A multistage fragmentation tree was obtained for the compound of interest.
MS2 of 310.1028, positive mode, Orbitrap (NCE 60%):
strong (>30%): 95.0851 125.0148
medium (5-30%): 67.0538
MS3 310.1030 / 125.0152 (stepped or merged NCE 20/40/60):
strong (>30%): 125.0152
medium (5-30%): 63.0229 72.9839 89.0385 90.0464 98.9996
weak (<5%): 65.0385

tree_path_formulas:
C16H21ClNOS+, minus C9H15NOS gives C7H6Cl+
Which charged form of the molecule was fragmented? [M+H]+
What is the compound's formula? C16H20ClNOS
Can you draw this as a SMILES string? O=C(CSCc1ccccc1Cl)NC1CC2CCC1C2
